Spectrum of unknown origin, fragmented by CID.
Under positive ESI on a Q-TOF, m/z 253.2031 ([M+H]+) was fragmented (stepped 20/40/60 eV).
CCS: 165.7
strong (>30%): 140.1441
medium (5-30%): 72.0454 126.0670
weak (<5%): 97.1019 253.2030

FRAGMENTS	140.1441 C9H18N+, 126.0670 C5H8N3O+, 97.1019 C7H13+
FORMULA	C13H24N4O
RDBE	4
GROUPS	tertiary amine, aniline nitrogen
SMILES	CN(Cc1nnc(N(C)C)o1)CC1CCCCC1
